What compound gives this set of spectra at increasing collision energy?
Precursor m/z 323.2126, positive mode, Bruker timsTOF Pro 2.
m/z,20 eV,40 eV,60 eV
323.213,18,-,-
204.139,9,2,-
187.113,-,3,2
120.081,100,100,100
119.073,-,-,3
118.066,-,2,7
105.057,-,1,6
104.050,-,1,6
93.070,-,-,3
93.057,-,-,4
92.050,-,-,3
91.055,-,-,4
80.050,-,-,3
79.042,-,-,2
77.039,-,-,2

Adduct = [M+H]+
Fragments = 120.081 C8H10N+
Formula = C21H26N2O
Smiles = CC(CNC(=O)c1ccc(C2CCCCC2)cc1)c1ccncc1
